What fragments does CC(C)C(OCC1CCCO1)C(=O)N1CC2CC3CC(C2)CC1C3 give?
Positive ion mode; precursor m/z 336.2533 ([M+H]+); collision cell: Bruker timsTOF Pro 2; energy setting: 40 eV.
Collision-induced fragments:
S > 30 %: 135.1178 [C10H15+] / 178.1236 [C11H16NO+] / 85.0651 [C5H9O+] / 150.1285 [C10H16N+] | M 5–30 %: 234.1857 [C15H24NO+] / 152.1443 [C10H18N+] / 336.2533 [C20H34NO3+] / 252.1961 [C15H26NO2+] / 93.0708 [C7H9+] / 107.0862 [C8H11+] / 67.0545 [C5H7+] / 79.0546 [C6H7+] / 121.1018 [C9H13+] / 206.1912 [C14H24N+] | W ≤ 5 %: 133.1018 [C10H13+] / 157.1232 [C9H17O2+] / 91.0547 / 81.0704 [C6H9+]
Collision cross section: 182.5
